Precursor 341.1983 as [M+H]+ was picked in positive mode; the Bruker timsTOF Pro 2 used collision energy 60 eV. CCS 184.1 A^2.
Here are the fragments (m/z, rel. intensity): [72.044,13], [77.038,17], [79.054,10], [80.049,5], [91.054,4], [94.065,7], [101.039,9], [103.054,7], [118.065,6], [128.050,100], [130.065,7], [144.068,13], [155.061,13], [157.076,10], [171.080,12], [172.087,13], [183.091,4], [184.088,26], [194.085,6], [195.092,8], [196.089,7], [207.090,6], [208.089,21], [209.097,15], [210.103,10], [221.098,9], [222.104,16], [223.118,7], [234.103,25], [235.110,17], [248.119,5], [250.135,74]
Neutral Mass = 340.1899
Precursor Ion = C19H25N4O2+
Fragments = 250.135 C16H16N3+; 234.103 C15H12N3+; 222.104 C14H12N3+; 184.088 C11H10N3+; 172.087 C10H10N3+; 155.061 C10H7N2+; 77.038 C6H5+; 72.044 C3H6NO+
Formula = C19H24N4O2
Groups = amide, alcohol, aniline nitrogen, benzene ring, piperidine
Smiles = CN(C)C(=O)CC1(O)CCCN(c2cnc(-c3ccccc3)cn2)C1
